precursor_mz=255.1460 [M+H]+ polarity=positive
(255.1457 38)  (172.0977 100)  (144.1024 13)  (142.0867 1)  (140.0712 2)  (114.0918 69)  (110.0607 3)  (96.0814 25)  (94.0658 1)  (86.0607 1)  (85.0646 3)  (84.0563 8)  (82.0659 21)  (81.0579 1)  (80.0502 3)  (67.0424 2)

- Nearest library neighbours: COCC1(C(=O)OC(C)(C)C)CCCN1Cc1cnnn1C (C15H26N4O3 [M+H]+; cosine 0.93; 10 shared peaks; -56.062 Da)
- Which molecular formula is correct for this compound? C11H18N4O3
- Precursor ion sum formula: C11H19N4O3+
- Which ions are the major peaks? 172.0977 C8H14NO3+; 144.1024 C7H14NO2+; 114.0918 C6H12NO+; 110.0607 C6H8NO+; 96.0814 C6H10N+; 84.0563 C3H6N3+; 82.0659 C5H8N+
- Compute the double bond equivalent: 5
- Which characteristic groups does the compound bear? carboxylic acid, methoxy, tertiary amine, pyrrolidine
- Annotation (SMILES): N1(Cc2cnnn2C)CCCC1(COC)C(=O)O
- MS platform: Bruker timsTOF Pro 2
- Energy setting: stepped 20/40/60 eV
- Collision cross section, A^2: 153.3
